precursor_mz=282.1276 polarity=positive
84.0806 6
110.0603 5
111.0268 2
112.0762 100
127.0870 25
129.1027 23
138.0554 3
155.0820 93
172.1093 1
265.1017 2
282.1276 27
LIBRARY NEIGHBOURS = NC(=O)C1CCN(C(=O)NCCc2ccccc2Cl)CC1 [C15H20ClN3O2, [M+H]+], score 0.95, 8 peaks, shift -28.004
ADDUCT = [M+H]+
NEUTRAL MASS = 281.1198
FORMULA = C13H19N3O2S
SMILES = NC(=O)C1CCN(C(=O)NCCc2cccs2)CC1
INSTRUMENT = Bruker timsTOF Pro 2
COLLISION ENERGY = 20 eV
CCS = 160.6
